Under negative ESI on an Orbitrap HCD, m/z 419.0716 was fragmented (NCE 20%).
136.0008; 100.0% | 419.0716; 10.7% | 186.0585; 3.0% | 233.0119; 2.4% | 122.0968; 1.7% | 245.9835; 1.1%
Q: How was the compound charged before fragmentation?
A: [M-H]-
Q: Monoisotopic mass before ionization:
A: 420.0789
Q: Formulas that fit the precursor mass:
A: C17H19F3N2O3S2 (-0.1 ppm), C11H18F6N2O6S (-0.2 ppm), C22H16N2O5S (+2.1 ppm), C14H17F5N2O5S (+2.5 ppm), C20H18FO7P (+3.5 ppm); 144 CHNOPSFCl formulas within 5 ppm
Q: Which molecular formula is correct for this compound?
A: C17H19F3N2O3S2
Q: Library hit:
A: N-[2-(CYCLOHEX-1-EN-1-YL)ETHYL]-2-METHYL-5-[5-(TRIFLUOROMETHYL)-1,2-OXAZOL-3-YL]THIOPHENE-3-SULFONAMIDE
Q: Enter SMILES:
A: Cc1sc(-c2cc(C(F)(F)F)on2)cc1S(=O)(=O)NCCC1=CCCCC1
